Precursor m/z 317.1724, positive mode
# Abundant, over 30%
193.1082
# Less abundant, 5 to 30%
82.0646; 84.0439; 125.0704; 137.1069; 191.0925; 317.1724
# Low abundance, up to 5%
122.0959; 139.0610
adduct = [M+H]+
candidate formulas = C15H20N6O2 (+1.1 ppm), C11H25FN2O7 (+1.7 ppm), C12H21FN6O3 (-2.5 ppm); 14 CHNOPSFCl formulas within 5 ppm
formula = C15H20N6O2
fragments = 193.1082 C9H13N4O+, 191.0925 C9H11N4O+, 139.0610 C5H7N4O+, 137.1069 C8H13N2+, 125.0704 C6H9N2O+, 84.0439 C4H6NO+, 82.0646 C5H8N+
smiles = CCc1cnc(OC2CCN(C(=O)c3cn(C)nn3)CC2)nc1
instrument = Orbitrap ID-X
collision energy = 15% (normalized)
